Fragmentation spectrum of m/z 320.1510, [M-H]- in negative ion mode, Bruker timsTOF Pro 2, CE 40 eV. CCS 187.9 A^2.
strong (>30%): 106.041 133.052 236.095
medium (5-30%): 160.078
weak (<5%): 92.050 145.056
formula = C18H19N5O
groups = amide; nitrile; benzene ring; pyrimidine
smiles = Cc1cc(C#N)nc(NC(C)c2ccc(NC(=O)C3CC3)cc2)n1
